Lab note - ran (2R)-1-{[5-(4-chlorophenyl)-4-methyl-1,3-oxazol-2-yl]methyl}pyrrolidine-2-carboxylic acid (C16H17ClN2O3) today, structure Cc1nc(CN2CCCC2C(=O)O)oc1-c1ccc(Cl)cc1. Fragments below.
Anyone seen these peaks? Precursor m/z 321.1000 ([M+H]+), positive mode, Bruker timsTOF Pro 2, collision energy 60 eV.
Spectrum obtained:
70.066:3[C4H8N+] 75.024:3[C6H3+] 100.077:8[C5H10NO+] 101.039:33 102.047:53 111.000:3[C6H4Cl+] 128.071:3[C6H10NO2+] 129.045:3 137.016:100 138.995:5
CCS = 177.5
